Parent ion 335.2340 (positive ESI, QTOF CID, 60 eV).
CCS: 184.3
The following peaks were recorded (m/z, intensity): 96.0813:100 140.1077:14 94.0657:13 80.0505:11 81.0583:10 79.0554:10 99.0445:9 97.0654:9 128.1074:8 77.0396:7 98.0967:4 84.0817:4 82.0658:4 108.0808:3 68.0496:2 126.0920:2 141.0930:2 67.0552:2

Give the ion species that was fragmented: [M+H]+. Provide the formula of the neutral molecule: C19H30N2O3. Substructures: amide, piperidine, morpholine. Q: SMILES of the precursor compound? N1(C(=O)CCC=C)CCC2(CC1)CN(C(=O)C1CC1CC)CCO2.
